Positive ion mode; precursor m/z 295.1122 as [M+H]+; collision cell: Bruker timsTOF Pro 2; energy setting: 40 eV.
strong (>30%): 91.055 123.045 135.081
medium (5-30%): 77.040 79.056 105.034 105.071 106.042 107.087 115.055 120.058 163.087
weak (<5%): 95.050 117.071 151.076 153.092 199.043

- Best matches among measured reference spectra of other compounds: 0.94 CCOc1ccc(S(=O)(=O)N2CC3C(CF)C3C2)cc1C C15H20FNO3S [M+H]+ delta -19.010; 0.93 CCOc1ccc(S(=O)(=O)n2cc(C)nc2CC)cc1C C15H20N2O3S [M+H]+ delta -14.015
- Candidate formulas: C14H18N2O3S (+3.8 ppm), C6H14F4N6O3 (-4.9 ppm), C11H16F2N2O5 (+7.5 ppm); 39 CHNOPSFCl formulas within 10 ppm
- Best-fit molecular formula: C14H18N2O3S
- Major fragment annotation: 135.081 C9H11O+; 115.055 C9H7+; 107.087 C8H11+; 106.042 C7H6O+; 105.071 C8H9+; 91.055 C7H7+; 79.056 C6H7+; 77.040 C6H5+
- Motif-indicating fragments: 77.040 = phenyl
- How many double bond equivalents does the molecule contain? 7
- What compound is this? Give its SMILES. CCOc1ccc(S(=O)(=O)n2nc(C)cc2C)cc1C
- Identified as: 1-(4-ethoxy-3-methylbenzenesulfonyl)-3,5-dimethyl-1H-pyrazole
